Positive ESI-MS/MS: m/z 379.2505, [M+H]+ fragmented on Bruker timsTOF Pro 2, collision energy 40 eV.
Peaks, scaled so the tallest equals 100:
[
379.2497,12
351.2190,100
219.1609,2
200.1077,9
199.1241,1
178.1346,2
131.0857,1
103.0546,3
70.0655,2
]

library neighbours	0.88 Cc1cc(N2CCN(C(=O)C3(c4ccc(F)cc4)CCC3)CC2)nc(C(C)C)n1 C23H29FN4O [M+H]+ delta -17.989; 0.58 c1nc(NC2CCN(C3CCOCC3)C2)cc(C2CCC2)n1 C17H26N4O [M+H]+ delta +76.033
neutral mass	378.2420
formula	C23H30N4O
fragments	351.2190 C21H27N4O+, 200.1077 C13H14NO+, 103.0546 C8H7+
neutral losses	C2H4 (ethylene) to 351.2190
groups	amide, benzene ring, piperazine, pyrimidine
smiles	Cc1cc(N2CCN(C(=O)C3(c4ccccc4)CCC3)CC2)nc(C(C)C)n1
